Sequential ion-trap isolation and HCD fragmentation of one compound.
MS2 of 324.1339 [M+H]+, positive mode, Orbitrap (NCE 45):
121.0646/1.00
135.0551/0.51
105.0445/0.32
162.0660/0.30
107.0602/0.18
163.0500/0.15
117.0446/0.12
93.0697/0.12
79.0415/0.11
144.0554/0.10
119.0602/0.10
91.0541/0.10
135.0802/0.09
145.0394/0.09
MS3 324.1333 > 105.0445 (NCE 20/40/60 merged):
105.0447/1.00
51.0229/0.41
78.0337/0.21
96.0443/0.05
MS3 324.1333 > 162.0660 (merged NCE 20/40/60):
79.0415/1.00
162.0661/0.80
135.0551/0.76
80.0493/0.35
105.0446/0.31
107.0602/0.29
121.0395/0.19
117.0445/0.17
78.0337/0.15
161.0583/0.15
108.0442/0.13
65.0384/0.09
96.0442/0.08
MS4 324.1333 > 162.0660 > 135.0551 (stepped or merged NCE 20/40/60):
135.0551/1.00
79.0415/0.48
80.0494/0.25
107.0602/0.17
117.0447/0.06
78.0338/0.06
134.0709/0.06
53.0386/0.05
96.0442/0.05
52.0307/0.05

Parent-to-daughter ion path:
C18H18N3O3+ -(C12H13NO3)-> C6H5N2+
C18H18N3O3+ -(C10H10O2)-> C8H8N3O+ -(CHN)-> C7H7N2O+
formula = C18H17N3O3
smiles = COc1ccccc1CCC(=O)Nc1cc(-c2cccnc2)no1
name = 3-(2-METHOXYPHENYL)-N-[3-(PYRIDIN-3-YL)-1,2-OXAZOL-5-YL]PROPANAMIDE
